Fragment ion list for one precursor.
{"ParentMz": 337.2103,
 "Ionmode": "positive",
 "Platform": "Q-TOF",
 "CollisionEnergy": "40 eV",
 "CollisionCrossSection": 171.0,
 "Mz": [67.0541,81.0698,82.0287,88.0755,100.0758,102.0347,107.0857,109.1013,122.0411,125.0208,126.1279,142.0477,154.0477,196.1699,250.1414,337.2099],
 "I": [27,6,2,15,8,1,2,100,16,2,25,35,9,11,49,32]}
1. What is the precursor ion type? [M+H]+
2. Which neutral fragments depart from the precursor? C4H9NO (morpholine) to 250.1414
3. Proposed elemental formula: C16H27F3N2O2
4. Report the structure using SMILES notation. O=C(CCC(F)(F)F)NCC1(CN2CCOCC2)CCCCC1
